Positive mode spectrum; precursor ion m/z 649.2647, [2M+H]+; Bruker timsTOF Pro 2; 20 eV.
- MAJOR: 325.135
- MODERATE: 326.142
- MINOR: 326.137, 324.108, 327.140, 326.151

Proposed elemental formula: C16H18F2N2O3
Unsaturation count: 8
